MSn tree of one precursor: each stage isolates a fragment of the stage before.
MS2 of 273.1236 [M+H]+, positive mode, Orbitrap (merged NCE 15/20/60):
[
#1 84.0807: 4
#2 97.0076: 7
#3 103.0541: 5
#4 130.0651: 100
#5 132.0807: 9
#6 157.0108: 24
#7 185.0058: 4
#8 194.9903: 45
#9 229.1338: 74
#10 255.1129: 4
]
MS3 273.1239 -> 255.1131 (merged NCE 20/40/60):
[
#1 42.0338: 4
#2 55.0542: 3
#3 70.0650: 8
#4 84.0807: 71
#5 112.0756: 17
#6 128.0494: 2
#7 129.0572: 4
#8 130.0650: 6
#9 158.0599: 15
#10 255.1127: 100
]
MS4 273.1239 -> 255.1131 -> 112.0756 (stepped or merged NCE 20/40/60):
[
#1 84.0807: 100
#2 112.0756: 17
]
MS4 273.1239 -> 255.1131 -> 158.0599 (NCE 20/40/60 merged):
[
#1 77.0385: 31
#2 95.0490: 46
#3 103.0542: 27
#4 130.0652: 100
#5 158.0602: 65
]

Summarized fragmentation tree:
C15H17N2O3+ -(H2O)-> C15H15N2O2+ -(C9H5NO)-> C6H10NO+
C15H17N2O3+ -(H2O)-> C15H15N2O2+ -(C5H7NO)-> C10H8NO+
FORMULA	C15H16N2O3
SMILES	O=C(O)c1cn(CC(=O)N2CCCC2)c2ccccc12
